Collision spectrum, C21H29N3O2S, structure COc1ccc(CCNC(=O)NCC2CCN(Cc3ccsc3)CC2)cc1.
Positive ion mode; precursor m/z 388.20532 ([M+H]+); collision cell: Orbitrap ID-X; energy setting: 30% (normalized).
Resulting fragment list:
above 30% of base peak: 97.01037 [C5H5S+], 237.10575 [C12H17N2OS+]
5-30%: 194.09985 [C11H16NS+]
below 5%: 139.08630 [C7H11N2O+], 141.10199 [C7H13N2O+], 225.06934, 388.20584 [C21H30N3O2S+]
